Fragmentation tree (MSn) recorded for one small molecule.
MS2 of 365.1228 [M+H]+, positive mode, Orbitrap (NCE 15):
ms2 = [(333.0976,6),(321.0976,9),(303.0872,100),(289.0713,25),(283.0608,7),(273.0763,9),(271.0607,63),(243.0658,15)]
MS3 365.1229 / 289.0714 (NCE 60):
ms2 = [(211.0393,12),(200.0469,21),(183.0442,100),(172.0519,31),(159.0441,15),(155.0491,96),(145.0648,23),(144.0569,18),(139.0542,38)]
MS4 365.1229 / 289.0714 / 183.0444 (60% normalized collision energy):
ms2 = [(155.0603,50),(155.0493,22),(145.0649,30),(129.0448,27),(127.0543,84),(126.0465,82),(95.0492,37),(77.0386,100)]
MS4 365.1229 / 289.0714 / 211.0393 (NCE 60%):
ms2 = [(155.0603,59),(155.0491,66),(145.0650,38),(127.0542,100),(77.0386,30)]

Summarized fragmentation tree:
C18H21O8+, minus C3H8O2 gives C15H13O6+, minus C3H6O4 gives C12H7O2+
C18H21O8+, minus C3H8O2 gives C15H13O6+, minus C2H6O3 gives C13H7O3+
Formula: C18H20O8
Smiles: COC(=O)CC1CC2(C(=O)c3c(O)cccc3C2(O)C(=O)OC)C(C)O1
